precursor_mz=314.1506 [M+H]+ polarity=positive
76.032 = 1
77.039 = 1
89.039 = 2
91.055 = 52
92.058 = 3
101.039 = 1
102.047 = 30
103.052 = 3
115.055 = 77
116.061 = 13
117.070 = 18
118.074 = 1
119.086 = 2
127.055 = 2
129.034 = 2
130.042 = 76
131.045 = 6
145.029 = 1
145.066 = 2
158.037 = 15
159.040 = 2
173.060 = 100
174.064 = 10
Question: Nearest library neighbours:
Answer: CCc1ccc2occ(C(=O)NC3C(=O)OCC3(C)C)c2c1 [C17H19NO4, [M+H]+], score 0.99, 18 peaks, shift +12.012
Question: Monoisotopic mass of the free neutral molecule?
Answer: 313.1426
Question: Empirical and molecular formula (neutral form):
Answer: C17H19N3O3
Question: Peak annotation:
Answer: 173.060 C11H9O2+; 117.070 C9H9+; 115.055 C9H7+; 102.047 C8H6+; 91.055 C7H7+
Question: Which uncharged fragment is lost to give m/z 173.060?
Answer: C6H11N3O
Question: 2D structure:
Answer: C(=O)(NC(C)(C)c1noc(C)n1)c1coc2ccc(CC)cc12
Question: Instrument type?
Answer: Bruker timsTOF Pro 2
Question: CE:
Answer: 60 eV
Question: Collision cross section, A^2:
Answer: 174.6
